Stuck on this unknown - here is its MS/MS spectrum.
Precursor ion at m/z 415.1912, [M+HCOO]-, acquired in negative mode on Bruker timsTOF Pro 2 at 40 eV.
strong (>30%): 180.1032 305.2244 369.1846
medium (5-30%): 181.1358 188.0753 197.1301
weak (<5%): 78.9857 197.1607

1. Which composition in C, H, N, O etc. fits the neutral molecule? C18H30N2O4S
2. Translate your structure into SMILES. S1(=O)(=O)CCC2(CCCN(C(=O)CNC(=O)CCC3CCCC3)C2)C1
